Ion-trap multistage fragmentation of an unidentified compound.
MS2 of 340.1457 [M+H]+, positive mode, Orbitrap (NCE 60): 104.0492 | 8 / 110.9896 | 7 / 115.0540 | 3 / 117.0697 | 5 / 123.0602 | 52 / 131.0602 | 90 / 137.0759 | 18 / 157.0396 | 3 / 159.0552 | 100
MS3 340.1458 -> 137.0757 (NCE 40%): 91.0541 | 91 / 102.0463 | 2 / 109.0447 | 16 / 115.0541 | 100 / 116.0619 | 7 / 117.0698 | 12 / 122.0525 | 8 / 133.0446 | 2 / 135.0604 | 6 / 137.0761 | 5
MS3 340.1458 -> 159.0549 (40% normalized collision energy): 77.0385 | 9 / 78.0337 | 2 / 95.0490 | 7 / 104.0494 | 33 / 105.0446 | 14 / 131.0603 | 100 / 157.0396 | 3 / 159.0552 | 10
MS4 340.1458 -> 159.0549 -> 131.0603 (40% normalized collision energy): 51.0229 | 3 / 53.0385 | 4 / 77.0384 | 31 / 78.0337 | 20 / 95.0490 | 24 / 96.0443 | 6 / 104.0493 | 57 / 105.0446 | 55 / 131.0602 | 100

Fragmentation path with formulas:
C19H19FN3O2+ -(C10H9N3O2)-> C9H10F+
C19H19FN3O2+ -(C10H12FNO)-> C9H7N2O+ -(CO)-> C8H7N2+
What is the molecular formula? C19H18FN3O2. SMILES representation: c1(F)ccc(CCC(=O)NCc2nccnc2-c2ccoc2)cc1C.
